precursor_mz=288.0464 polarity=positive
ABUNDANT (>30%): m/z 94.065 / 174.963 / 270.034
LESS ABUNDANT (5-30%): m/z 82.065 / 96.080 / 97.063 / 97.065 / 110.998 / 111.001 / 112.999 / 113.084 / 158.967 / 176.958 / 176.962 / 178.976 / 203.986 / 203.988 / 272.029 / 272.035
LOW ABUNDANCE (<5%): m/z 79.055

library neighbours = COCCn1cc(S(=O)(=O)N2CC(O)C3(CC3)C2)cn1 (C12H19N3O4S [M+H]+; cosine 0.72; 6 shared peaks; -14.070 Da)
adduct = [M+H]+
formula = C12H14ClNO3S
groups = alcohol; sulfonamide; benzene ring; pyrrolidine; aryl chloride
smiles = O=S(=O)(c1cccc(Cl)c1)N1CC(O)C2(CC2)C1
instrument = Bruker timsTOF Pro 2
collision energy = 20 eV
ccs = 159.5
